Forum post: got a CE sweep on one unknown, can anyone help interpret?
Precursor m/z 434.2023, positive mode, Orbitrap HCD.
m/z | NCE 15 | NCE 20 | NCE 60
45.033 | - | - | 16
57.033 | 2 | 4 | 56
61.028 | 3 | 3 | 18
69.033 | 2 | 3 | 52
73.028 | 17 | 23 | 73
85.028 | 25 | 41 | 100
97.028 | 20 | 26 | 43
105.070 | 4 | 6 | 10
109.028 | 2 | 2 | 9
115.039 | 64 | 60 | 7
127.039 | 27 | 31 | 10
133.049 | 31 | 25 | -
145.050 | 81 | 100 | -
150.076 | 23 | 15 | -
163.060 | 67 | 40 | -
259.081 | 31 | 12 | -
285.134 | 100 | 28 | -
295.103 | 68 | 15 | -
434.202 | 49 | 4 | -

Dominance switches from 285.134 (C14H21O6+) to 85.028 (C4H5O2+) across the collision energy range.
Precursor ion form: [M+NH4]+. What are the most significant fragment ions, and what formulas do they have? 295.103 C11H19O9+; 285.134 C14H21O6+; 259.081 C11H15O7+; 163.060 C6H11O5+; 145.050 C6H9O4+; 133.049 C5H9O4+; 127.039 C6H7O3+; 115.039 C5H7O3+. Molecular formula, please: C19H28O10. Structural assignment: OC1C(OC2C(OCCc3ccccc3)OC(CO)C(O)C2O)OCC(O)C1O.
